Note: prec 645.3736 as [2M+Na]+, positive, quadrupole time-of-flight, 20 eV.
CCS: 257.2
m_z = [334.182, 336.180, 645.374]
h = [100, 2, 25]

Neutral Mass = 311.1919
Formula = C17H29NO2S
Fragments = 334.182 C17H29NNaO2S+
